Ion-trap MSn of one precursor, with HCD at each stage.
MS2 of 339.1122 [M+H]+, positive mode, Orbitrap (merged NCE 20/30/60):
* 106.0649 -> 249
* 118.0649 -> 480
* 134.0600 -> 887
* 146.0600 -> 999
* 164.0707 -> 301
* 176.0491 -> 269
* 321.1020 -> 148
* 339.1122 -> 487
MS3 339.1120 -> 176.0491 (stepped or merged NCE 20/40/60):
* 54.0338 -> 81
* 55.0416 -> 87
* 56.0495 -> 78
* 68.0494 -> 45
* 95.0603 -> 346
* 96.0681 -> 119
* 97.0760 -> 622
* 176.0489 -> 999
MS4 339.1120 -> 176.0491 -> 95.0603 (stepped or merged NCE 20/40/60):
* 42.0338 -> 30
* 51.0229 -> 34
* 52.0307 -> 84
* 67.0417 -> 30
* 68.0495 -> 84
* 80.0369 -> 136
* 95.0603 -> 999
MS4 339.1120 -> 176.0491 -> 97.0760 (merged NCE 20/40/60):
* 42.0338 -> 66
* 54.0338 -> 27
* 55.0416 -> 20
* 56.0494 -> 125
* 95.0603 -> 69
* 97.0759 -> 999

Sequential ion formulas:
C14H19N4O4S+ -(C9H9NO2)-> C5H10N3O2S+ -(H3NO2S)-> C5H7N2+
C14H19N4O4S+ -(C9H9NO2)-> C5H10N3O2S+ -(HNO2S)-> C5H9N2+
Elemental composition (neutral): C14H18N4O4S. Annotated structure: Cc1cnn(C)c1S(=O)(=O)NCC(Cc1ccccn1)C(=O)O.
